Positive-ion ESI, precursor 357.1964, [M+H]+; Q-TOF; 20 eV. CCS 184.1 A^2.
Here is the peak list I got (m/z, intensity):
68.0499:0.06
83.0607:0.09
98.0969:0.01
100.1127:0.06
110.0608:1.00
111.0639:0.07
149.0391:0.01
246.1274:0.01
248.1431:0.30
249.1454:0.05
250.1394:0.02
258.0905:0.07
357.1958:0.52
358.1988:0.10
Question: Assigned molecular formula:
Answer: C16H28N4O3S
Question: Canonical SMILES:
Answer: Cc1noc(C)c1CN1CCN(S(=O)(=O)N2CCCC(C)C2)CC1
